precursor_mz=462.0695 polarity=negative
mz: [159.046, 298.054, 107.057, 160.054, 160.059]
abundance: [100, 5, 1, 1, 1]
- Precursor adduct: [M+HCOO]-
- Predicted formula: C20H19NO5S2
- Assign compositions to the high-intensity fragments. 298.054 C16H12NO3S-; 159.046 C10H7O2-
- Unsaturation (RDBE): 12
- Top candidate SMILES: Cc1ccc2c(=O)cc(C(=O)N(Cc3cccs3)C3CCS(=O)(=O)C3)oc2c1
- Which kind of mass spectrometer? Bruker timsTOF Pro 2
- Which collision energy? 40 eV
- CCS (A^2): 202.3
